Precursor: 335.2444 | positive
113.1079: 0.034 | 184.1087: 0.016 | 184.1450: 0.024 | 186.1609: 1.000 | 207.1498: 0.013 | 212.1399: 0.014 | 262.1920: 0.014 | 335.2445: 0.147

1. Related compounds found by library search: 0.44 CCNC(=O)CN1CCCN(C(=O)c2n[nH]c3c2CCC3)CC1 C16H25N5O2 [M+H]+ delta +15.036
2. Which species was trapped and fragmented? [M+H]+
3. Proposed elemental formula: C18H30N4O2
4. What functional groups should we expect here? amide; tertiary amine
5. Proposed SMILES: CCNC(=O)CN1CCCN(C(=O)c2cc(CC(C)C)c[nH]2)CC1
6. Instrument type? Bruker timsTOF Pro 2
7. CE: 20 eV
8. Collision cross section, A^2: 191.1
